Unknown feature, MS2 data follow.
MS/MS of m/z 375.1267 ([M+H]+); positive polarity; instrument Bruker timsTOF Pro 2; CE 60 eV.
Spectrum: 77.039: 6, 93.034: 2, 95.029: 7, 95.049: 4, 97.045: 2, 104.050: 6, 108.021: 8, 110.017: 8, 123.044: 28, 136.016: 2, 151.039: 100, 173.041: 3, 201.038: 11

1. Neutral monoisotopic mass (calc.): 374.1190
2. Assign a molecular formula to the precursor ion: C18H17F2N4O3+
3. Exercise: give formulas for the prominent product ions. 201.038 C9H7F2O3+; 151.039 C8H7O3+; 123.044 C7H7O2+
4. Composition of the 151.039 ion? C8H7O3+
5. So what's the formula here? C18H16F2N4O3
6. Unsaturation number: 12
7. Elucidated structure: COc1cc(C(=O)NCc2nc(-c3ccccc3)n[nH]2)ccc1OC(F)F
